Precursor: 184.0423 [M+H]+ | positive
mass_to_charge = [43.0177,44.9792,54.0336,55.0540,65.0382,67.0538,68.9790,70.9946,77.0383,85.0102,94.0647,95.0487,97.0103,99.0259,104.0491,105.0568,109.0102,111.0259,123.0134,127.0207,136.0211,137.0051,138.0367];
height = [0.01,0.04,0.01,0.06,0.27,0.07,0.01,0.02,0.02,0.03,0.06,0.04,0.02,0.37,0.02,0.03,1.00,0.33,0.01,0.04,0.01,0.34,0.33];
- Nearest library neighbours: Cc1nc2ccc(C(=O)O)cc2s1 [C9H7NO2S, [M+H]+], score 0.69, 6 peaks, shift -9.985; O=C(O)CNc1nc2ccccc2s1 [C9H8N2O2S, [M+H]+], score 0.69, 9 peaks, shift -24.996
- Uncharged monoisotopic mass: 183.0354
- Formula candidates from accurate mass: C8H9NO2S (-2.1 ppm), C6H3F2N5 (-3.4 ppm), C5H7F2NO4 (+3.9 ppm)
- Neutral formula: C8H9NO2S
- Which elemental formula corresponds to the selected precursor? C8H10NO2S+
- Fragmentation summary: 138.0367 C7H8NS+, 137.0051 C7H5OS+, 127.0207 C6H7OS+, 111.0259 C6H7S+, 109.0102 C6H5S+, 99.0259 C5H7S+
- Detected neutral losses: CH2O2 (formic acid (or H2O + CO)) to 138.0367; C2H5NO2 (glycine) to 109.0102
- Identify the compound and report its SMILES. O=C(O)C1NCCc2sccc21
- Instrument: Orbitrap ID-X
- Which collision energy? NCE 60
